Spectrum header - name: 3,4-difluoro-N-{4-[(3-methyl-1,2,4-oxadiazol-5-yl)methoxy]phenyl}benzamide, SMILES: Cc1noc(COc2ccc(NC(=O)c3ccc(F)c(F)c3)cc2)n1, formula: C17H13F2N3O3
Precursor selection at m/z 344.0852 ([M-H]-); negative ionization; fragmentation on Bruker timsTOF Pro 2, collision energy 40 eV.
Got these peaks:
[78.034 <2> [C5H4N-]  106.029 <6> [C6H4NO-]  134.024 <100> [C7H4NO2-]  246.037 <20> [C13H6F2NO2-]  247.044 <58>]
Collision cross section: 208.7
